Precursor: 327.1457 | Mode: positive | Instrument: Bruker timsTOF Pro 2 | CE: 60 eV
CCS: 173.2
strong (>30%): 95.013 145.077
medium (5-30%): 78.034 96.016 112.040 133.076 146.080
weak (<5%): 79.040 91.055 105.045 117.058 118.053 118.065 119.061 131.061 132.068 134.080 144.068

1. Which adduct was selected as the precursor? [M+H]+
2. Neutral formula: C17H18N4O3
3. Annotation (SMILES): O=C(CCNC(=O)c1ccco1)NCCc1cn2ccccc2n1
4. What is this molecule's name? 3-[(furan-2-yl)formamido]-N-(2-{imidazo[1,2-a]pyridin-2-yl}ethyl)propanamide
